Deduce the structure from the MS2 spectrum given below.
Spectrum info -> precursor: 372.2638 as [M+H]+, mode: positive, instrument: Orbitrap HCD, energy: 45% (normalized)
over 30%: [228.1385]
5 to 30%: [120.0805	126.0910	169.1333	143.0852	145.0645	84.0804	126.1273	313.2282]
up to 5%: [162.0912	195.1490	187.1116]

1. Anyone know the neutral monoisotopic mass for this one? 371.2573
2. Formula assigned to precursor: C22H34N3O2+
3. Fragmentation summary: 228.1385 C15H18NO+, 169.1333 C9H17N2O+, 145.0645 C10H9O+, 126.0910 C7H12NO+, 120.0805 C8H10N+
4. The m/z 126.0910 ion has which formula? C7H12NO+
5. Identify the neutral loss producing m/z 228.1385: C7H16N2O
6. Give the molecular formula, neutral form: C22H33N3O2
7. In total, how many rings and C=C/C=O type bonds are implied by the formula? 8
8. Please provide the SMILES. CC(=O)NC(CC(=O)N1CCCC1CN1CCCCC1)c1ccc(C)cc1
